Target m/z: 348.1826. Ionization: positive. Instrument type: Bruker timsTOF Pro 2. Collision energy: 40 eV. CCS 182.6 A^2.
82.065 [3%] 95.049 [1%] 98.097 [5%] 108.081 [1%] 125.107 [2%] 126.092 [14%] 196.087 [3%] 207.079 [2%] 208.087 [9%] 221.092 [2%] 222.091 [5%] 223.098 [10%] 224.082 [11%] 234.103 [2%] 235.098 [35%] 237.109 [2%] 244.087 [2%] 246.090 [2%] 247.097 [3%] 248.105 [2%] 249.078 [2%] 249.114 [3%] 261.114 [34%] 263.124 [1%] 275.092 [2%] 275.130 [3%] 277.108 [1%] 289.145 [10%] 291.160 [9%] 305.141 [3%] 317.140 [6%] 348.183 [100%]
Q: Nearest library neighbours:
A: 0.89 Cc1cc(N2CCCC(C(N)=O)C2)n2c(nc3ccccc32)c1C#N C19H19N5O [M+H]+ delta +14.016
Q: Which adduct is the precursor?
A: [M+H]+
Q: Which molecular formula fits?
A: C20H21N5O
Q: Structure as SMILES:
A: CNC(=O)C1CCCN(c2cc(C)c(C#N)c3nc4ccccc4n23)C1
